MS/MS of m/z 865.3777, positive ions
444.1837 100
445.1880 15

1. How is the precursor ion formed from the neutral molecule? [2M+Na]+
2. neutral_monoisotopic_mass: 421.1936
3. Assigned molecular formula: C23H27N5OS
4. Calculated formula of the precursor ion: C46H54N10NaO2S2+
5. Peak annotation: 444.1837 C23H27N5NaOS+
6. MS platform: Bruker timsTOF Pro 2
7. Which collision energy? 20 eV
8. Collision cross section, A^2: 284.0
